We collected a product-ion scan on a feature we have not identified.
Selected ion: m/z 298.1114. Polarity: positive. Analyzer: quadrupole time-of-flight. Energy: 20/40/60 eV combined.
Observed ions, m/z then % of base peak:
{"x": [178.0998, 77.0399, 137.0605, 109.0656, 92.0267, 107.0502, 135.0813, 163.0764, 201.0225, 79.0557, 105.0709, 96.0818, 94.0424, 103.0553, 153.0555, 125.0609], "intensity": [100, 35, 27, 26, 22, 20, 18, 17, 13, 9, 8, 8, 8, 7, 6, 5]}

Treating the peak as [M+H]+ leaves a neutral of 298.1114 - 1.0073 = 297.1041 Da.
Accurate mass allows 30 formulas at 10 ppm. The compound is C14H19NO4S (+2.2 ppm, 6 rings plus double bonds).
Breaking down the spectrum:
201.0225 C8H9O4S+, loss of C6H11N
137.0605 C8H9O2+, loss of C6H11NO2S
109.0656 C7H9O+, loss of C7H11NO3S
107.0502 C7H7O+, loss of C7H13NO3S
96.0818 C6H10N+, loss of C8H10O4S
94.0424 C6H6O+, loss of C8H14NO3S
92.0267 C6H4O+, loss of C8H16NO3S
79.0557 C6H7+, loss of C8H13NO4S
77.0399 C6H5+, loss of C8H15NO4S; phenyl
Which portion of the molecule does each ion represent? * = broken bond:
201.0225 *S(=O)(=O)c1cc(OC)ccc1OC
137.0605 *c1cc(OC)ccc1OC
96.0818 *N(CC=C)CC=C
All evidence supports C14H19NO4S with the connectivity C=CCN(CC=C)S(=O)(=O)c1cc(OC)ccc1OC.
